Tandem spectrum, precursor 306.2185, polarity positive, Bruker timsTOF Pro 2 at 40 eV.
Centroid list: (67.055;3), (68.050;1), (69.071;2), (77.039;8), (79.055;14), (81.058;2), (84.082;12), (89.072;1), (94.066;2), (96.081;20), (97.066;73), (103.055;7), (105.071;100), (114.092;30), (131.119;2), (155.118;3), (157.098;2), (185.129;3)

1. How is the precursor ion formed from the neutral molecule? [M+H]+
2. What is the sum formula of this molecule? C17H27N3O2
3. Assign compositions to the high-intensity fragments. 114.092 C6H12NO+; 105.071 C8H9+; 103.055 C8H7+; 97.066 C6H9O+; 96.081 C6H10N+; 84.082 C5H10N+; 79.055 C6H7+; 77.039 C6H5+
4. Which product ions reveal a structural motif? 77.039 = phenyl
5. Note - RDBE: 6
6. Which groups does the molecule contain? secondary amine; urea; benzene ring
7. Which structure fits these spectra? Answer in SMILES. CCNC(=O)NCC1(NC(C)c2ccccc2)CCOCC1
